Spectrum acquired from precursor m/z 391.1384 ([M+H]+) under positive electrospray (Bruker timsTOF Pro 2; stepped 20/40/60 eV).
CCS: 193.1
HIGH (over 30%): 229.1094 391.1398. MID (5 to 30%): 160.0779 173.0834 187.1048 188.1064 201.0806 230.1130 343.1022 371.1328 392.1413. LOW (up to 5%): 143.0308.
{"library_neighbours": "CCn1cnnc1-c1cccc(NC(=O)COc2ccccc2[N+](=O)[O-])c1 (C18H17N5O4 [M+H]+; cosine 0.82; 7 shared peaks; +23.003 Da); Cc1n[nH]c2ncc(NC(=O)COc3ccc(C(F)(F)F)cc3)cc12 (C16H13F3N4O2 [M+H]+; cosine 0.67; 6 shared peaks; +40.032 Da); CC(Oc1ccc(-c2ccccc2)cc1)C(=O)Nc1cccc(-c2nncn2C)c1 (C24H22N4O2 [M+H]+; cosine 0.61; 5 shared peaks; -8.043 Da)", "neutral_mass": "390.1304", "formula": "C19H17F3N4O2", "neutral_losses": "FH (hydrogen fluoride) to 371.1328", "smiles": "CCn1cnnc1-c1cccc(NC(=O)COc2cccc(C(F)(F)F)c2)c1"}
